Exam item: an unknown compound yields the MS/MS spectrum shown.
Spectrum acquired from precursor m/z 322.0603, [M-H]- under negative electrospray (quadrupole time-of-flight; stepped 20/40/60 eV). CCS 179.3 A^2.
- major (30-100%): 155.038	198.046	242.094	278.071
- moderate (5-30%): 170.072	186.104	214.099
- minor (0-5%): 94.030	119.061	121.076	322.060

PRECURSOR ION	C14H13ClN3O4-
FRAGMENTS	278.071 C13H13ClN3O2-, 242.094 C13H12N3O2-, 155.038 C7H8ClN2-
FORMULA	C14H14ClN3O4
RDBE	9
SMILES	CC(C)c1ncc(Cl)c(C(=O)NCc2ccc(C(=O)O)o2)n1
